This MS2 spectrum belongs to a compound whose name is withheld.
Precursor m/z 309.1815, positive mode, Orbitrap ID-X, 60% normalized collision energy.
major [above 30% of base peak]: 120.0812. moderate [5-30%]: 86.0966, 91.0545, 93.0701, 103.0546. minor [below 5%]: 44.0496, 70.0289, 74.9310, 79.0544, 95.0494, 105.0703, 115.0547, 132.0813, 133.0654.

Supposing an [M+H]+ ion, M works out to 309.1815 - 1.0073 = 308.1742 Da.
Neutral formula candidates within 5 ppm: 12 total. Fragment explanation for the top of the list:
C9H24N8O2S -0.2 ppm, 15%
C16H24N2O4 +2.0 ppm, 99%
C17H20N6 -2.3 ppm, 96%
C14H26F2N2OS +2.7 ppm, 15%
C19H23F3 -3.1 ppm, 30%
Peak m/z 133.0654 is consistent with C9H9O+, a subformula of C16H24N2O4 but not of C17H20N6.
Final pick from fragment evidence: C16H24N2O4, at +2.0 ppm, RDBE 6.
With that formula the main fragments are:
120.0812 C8H10N+, loss of C8H15NO4
115.0547 C9H7+, loss of C7H18N2O4
105.0703 C8H9+, loss of C8H16N2O4
103.0546 C8H7+, loss of C8H18N2O4
93.0701 C7H9+, loss of C9H16N2O4
91.0545 C7H7+, loss of C9H18N2O4; benzyl/tropylium
86.0966 C5H12N+, loss of C11H13NO4; leucine/isoleucine immonium
Substructure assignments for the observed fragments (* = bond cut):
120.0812 *C(N)Cc1ccccc1
105.0703 *C(*)Cc1ccccc1
103.0546 *C(*)Cc1ccccc1
93.0701 *Cc1ccccc1
NP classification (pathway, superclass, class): Amino acids and Peptides > Small peptides
Most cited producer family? Streptomycetaceae
These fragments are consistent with Bestatin, C16H24N2O4 (CC(C)CC(NC(=O)C(O)C(N)Cc1ccccc1)C(=O)O).
Note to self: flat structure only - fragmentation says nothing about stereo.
